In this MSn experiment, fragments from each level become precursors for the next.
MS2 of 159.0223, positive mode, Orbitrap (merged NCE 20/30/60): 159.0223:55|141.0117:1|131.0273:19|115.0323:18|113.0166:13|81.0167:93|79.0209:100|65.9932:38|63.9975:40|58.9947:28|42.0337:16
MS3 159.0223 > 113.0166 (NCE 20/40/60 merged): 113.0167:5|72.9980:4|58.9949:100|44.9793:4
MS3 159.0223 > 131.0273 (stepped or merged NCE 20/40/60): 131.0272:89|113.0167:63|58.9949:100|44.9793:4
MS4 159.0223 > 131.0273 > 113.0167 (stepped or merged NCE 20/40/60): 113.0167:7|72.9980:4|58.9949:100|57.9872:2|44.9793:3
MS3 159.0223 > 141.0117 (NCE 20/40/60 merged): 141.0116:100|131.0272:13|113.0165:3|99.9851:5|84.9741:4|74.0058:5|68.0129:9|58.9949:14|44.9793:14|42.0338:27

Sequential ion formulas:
C5H7N2O2S+ -(CH2O2)-> C4H5N2S+
C5H7N2O2S+ -(CO)-> C4H7N2OS+ -(H2O)-> C4H5N2S+
C5H7N2O2S+ -(H2O)-> C5H5N2OS+
Q: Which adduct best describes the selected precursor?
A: [M+H]+
Q: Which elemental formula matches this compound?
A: C5H6N2O2S
Q: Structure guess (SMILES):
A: Cc1nnc(CC(=O)O)s1
